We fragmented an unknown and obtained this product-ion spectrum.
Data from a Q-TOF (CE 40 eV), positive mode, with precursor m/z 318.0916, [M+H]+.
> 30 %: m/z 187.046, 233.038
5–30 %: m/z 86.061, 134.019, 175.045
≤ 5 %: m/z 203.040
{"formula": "C15H15N3O3S", "groups": "lactam; nitro; benzene ring; thiazole", "smiles": "O=C1CCCN1CCc1nc(-c2ccc([N+](=O)[O-])cc2)cs1", "name": "1-{2-[4-(4-nitrophenyl)-1,3-thiazol-2-yl]ethyl}pyrrolidin-2-one"}
